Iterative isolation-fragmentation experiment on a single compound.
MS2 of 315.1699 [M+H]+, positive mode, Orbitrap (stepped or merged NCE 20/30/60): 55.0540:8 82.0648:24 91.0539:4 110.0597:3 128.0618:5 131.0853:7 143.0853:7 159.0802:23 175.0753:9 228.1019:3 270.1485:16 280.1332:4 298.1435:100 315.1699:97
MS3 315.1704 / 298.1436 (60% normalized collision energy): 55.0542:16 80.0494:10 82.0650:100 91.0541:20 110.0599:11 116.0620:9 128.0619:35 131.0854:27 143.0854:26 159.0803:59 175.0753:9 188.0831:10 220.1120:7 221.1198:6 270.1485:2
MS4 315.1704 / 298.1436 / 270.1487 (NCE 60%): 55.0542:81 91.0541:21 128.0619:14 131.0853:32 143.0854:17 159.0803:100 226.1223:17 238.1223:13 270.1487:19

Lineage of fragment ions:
C18H23N2O3+, minus H3N gives C18H20NO3+, minus CO gives C17H20NO2+
Question: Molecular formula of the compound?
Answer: C18H22N2O3
Question: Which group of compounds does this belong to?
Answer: Phenylpropanoids and polyketides / Coumarins and derivatives
Question: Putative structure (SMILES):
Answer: C1CC(C(N)=O)CCN1Cc1cc(=O)oc2c(C)c(C)ccc12
Question: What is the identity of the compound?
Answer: 1-[(7,8-dimethyl-2-oxochromen-4-yl)methyl]piperidine-4-carboxamide
